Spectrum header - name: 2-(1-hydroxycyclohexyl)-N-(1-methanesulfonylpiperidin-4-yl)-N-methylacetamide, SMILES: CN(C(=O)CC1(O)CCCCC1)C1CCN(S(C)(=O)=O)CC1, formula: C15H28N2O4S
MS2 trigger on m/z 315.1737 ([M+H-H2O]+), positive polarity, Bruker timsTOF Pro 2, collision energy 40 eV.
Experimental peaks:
strong (>30%): 162.0592 84.0808 95.0859 193.1013
medium (5-30%): 108.0119 81.0698 67.0544 83.0728 164.0545 79.0542 93.0703 82.0646
weak (<5%): 160.0434 141.1020 123.0807
